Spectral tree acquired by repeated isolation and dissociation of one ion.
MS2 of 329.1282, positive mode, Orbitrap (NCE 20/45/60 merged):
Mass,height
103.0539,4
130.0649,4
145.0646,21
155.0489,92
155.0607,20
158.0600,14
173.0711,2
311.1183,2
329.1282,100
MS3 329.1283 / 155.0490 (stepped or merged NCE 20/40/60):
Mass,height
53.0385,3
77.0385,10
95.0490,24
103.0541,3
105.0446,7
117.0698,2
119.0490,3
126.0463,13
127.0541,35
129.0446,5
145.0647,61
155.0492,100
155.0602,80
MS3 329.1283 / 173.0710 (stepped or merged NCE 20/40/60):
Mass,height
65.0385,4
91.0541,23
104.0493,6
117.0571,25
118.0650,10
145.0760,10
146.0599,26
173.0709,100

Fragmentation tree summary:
C21H17N2O2+, minus C10H10N2O gives C11H7O+
C21H17N2O2+, minus C11H8O gives C10H9N2O+
{"adduct": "[M+H]+", "formula": "C21H16N2O2", "smiles": "O=C(NCc1cncc(-c2ccco2)c1)c1cccc2ccccc12"}
